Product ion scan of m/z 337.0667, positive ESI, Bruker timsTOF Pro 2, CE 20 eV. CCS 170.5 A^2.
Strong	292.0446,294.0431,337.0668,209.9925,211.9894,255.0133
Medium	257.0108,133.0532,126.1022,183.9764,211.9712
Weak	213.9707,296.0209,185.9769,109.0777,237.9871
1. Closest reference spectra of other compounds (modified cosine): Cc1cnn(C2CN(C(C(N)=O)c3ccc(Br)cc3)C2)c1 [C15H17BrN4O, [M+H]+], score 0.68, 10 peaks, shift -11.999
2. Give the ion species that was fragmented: [M+H]+
3. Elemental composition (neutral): C14H17BrN4O
4. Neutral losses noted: CH3NO (formamide (or NH3 + CO)) to 292.0446
5. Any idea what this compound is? 2-(4-bromophenyl)-2-{[2-(4-methyl-1H-pyrazol-1-yl)ethyl]amino}acetamide
6. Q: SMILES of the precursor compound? c1nn(CCNC(C(N)=O)c2ccc(Br)cc2)cc1C
